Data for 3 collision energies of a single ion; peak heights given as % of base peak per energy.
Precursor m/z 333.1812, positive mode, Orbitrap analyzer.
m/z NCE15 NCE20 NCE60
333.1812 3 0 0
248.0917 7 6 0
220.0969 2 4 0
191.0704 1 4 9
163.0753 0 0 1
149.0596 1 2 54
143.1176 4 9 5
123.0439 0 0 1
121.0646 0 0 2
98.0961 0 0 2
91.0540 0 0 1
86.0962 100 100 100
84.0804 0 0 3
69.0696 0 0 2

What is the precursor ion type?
[M+H]+
Anyone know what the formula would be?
C18H24N2O4
Inferred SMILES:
O=C(CCc1ccc2c(c1)OCCO2)NCC(=O)N1CCCCC1
